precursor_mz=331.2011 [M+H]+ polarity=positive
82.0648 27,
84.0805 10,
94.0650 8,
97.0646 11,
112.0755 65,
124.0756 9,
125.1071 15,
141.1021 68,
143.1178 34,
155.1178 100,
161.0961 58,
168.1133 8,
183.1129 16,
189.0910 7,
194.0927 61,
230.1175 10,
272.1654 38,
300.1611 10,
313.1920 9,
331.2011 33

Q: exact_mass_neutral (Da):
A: 330.1943
Q: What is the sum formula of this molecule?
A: C19H26N2O3
Q: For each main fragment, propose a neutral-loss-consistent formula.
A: 155.1178 C8H15N2O+, 141.1021 C7H13N2O+, 112.0755 C6H10NO+
Q: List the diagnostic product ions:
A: 84.0805 = tetrahydropyridinium (piperidine type)
Q: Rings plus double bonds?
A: 8
Q: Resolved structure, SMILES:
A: CNC(=O)C1CCN(C(=O)COc2ccc3c(c2)CCCC3)CC1
Q: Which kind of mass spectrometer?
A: Orbitrap ID-X
Q: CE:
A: NCE 30
